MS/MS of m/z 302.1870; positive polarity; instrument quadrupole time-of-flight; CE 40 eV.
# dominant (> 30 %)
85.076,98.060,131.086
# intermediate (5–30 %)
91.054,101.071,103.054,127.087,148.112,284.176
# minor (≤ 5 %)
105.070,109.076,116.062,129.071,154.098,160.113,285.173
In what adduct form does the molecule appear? [M+H]+. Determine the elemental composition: C17H23N3O2. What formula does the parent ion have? C17H24N3O2+. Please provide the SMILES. O=C1CCN(CC(=O)NCC2(c3ccccc3)CC2)CCN1. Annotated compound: 2-(5-oxo-1,4-diazepan-1-yl)-N-[(1-phenylcyclopropyl)methyl]acetamide.
